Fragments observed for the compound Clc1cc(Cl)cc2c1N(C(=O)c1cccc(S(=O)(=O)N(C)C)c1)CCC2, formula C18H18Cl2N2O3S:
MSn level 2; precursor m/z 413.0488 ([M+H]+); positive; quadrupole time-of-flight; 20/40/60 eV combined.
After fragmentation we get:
dominant (> 30 %): m/z 105.034 [C7H5O+] 168.996 [C7H5O3S+] 212.039 [C9H10NO3S+] 244.053 413.050 [C18H19Cl2N2O3S+]
intermediate (5–30 %): m/z 130.066 [C9H8N+] 249.983
CCS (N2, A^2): 186.4
